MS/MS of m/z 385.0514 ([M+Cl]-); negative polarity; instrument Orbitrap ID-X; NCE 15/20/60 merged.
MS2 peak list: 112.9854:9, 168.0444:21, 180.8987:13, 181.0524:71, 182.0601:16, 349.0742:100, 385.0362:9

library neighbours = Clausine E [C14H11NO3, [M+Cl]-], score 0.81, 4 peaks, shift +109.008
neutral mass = 350.0822
candidate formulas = C20H15ClN2O2 (-0.6 ppm), C14H10N10S (+2.7 ppm), C15H18ClF3N2S (-3.2 ppm), C9H17ClF2N4O6 (+4.4 ppm); 56 CHNOPSFCl formulas within 5 ppm
formula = C20H15ClN2O2
smiles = Cc1cc(Cl)ccc1NC(=O)CN1C(=O)c2cccc3cccc1c23
